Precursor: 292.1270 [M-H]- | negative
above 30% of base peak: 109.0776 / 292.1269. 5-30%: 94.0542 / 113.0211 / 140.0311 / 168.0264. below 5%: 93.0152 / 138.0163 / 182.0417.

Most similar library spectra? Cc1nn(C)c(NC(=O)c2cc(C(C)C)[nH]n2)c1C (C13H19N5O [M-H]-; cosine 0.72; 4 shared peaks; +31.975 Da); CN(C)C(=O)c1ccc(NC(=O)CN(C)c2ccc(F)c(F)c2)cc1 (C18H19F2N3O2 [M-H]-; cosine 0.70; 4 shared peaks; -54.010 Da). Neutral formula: C15H17F2N3O. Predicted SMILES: CC(C)c1nccn1CC(=O)NCc1cc(F)cc(F)c1. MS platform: Bruker timsTOF Pro 2. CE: 20/40/60 eV combined. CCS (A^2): 169.5.
